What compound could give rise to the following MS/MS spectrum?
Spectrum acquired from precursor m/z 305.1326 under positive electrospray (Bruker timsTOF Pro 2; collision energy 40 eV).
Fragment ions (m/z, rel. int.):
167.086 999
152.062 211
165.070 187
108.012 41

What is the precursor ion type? [M+H]+
Major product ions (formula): 167.086 C13H11+, 165.070 C13H9+, 152.062 C12H8+
Which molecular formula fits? C16H20N2O2S
Assigned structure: CN(C)S(=O)(=O)N(C)Cc1cccc(-c2ccccc2)c1
Common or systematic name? [({[1,1'-biphenyl]-3-yl}methyl)(methyl)sulfamoyl]dimethylamine
